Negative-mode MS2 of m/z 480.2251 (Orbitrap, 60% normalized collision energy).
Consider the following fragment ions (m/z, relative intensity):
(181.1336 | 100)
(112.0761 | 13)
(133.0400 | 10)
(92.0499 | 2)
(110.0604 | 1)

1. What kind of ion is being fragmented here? [M+HCOO]-
2. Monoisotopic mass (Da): 435.2270
3. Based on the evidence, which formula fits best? C24H29N5O3
4. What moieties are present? amide; urea; benzene ring; piperidine
5. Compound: N3-(CYCLOPROPYLMETHYL)-N1-{4-[(PHENYLCARBAMOYL)AMINO]PHENYL}PIPERIDINE-1,3-DICARBOXAMIDE
6. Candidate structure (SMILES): c1cc(NC(=O)Nc2ccccc2)ccc1NC(=O)N1CCCC(C(=O)NCC2CC2)C1
